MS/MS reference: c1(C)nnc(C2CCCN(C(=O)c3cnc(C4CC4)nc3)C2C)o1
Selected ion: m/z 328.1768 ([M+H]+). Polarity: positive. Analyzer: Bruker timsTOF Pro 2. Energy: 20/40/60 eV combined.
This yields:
INTENSE | 328.177 [C17H22N5O2+]; 147.056 [C8H7N2O+]; 119.061 [C7H7N2+]
MODERATE | 261.136; 165.103 [C9H13N2O+]; 92.050 [C6H6N+]; 139.087 [C7H11N2O+]; 93.047 [C5H5N2+]; 118.054 [C7H6N2+]
FAINT | 112.076 [C6H10NO+]; 283.103
Collision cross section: 181.5
